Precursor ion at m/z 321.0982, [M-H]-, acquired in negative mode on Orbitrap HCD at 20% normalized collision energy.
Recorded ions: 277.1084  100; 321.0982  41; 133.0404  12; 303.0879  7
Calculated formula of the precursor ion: C17H13N4O3-
MS2 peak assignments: 303.0879 C17H11N4O2-; 277.1084 C16H13N4O-
What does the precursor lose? H2O (water) to 303.0879, CO2 (carbon dioxide) to 277.1084
Provide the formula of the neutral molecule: C17H14N4O3
How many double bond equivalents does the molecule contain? 13
What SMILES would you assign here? O=C(O)c1ccccc1Nc1ccnc(Nc2cccc(O)c2)n1
Identity: 4-anilinopyrimidine 8c
